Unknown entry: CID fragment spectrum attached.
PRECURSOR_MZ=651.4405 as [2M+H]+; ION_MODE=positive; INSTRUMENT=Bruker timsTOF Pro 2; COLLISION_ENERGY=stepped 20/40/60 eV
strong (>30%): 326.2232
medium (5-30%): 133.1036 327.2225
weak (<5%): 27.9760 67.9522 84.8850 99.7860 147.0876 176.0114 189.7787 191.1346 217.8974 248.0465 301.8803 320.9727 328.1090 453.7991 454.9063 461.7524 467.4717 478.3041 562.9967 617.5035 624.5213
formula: C20H27N3O
groups: amide; benzene ring; piperidine; imidazole
smiles: CC(C)c1ccc(C2CCCCN2C(=O)CCc2c[nH]cn2)cc1
name: 3-(1H-imidazol-4-yl)-1-{2-[4-(propan-2-yl)phenyl]piperidin-1-yl}propan-1-one
